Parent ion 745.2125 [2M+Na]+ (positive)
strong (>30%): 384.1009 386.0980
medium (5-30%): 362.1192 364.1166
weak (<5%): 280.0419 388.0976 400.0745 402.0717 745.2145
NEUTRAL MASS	361.1115
FORMULA	C16H24ClNO4S
SMILES	CCN(C1CCCCC1)S(=O)(=O)c1cc(OC)c(Cl)cc1OC
INSTRUMENT	Bruker timsTOF Pro 2
COLLISION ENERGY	20 eV
CCS	263.4
